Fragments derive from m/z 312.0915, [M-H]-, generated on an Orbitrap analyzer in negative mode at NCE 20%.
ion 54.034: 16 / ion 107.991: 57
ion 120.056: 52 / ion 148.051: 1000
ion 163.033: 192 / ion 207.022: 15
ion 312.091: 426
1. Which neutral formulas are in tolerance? C10H15F4N5S (+1.1 ppm), C13H17FN3O3P (-1.2 ppm), C15H15N5OS (-3.0 ppm); 24 CHNOPSFCl formulas within 5 ppm
2. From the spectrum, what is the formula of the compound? C15H15N5OS
3. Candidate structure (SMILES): c1csc(-c2cc(C(=O)NCc3cc(C)ncn3)n(C)n2)c1
